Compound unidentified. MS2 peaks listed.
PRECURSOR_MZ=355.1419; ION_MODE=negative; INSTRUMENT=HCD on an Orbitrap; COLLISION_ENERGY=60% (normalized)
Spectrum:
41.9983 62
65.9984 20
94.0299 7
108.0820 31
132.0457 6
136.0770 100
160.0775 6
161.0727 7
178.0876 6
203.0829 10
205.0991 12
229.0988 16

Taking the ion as [M-H]-, the neutral mass is 355.1419 + 1.0073 = 356.1492 Da.
Mass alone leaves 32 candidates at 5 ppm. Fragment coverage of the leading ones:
C11H20N10O2S +0.1 ppm, 100%
C15H21FN4O5 -1.2 ppm, 100%
C18H20N4O4 +2.0 ppm, 100%
Tie-break: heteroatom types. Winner C18H20N4O4 (+2.0 ppm, RDBE 11); runner-up C11H20N10O2S needs more element kinds.
With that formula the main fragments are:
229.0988 C13H13N2O2-, loss of C5H6N2O2
136.0770 C8H10NO-, loss of C10H9N3O3
108.0820 C7H10N-, loss of C11H9N3O4
65.9984 C3NO-, loss of C15H19N3O3
41.9983 CNO-, loss of C17H19N3O3; cyanate
Substructure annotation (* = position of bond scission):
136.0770 *c1cc(C(C)C)[nH]c(=O)c1
65.9984 *c1ncoc1*
Solution: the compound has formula C18H20N4O4 and SMILES C12CC(C1c1ocnc1C(N)=O)N(C(=O)c1cc(C(C)C)[nH]c(=O)c1)C2.
